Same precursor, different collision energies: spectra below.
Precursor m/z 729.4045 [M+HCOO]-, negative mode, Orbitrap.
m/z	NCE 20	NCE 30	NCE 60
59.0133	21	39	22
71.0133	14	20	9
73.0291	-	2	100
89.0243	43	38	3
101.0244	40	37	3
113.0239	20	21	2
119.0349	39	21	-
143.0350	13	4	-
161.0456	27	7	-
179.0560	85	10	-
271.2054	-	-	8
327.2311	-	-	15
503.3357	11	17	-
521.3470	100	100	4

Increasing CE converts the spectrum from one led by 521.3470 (C30H49O7-) to one led by 73.0291 (C3H5O2-).
Which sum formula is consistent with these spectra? C36H60O12. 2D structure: CC(CC(O)C(O)C(C)(C)O)C1CCC2(C)C3CCC4C(C)(C(=O)OC5OC(CO)C(O)C(O)C5O)C(O)CC(O)C45CC35CCC12C.
